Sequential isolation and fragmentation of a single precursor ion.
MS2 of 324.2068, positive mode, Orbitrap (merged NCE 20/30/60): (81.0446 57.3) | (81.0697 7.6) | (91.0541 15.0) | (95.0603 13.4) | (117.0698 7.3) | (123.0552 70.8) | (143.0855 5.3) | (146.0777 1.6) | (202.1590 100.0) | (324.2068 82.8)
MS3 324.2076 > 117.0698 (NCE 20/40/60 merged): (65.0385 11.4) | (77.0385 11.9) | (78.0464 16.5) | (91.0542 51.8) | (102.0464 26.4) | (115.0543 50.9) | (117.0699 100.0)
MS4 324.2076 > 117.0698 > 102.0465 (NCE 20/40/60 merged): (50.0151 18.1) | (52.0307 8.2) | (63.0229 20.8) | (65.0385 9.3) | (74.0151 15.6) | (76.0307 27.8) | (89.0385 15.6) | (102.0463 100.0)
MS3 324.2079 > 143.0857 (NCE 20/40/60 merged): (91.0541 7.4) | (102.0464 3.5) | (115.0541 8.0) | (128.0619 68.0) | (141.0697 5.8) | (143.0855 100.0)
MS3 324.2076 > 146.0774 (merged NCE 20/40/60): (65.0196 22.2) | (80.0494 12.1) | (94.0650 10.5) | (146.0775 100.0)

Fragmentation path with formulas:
C20H26N3O+ -(C11H17N3O)-> C9H9+ -(CH3)-> C8H6+
C20H26N3O+ -(C9H15N3O)-> C11H11+
Which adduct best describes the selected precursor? [M+H]+. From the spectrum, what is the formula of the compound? C20H25N3O. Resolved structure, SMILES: O=C(CCc1ncc[nH]1)N1C2CCC1CC(Cc1ccccc1)C2.
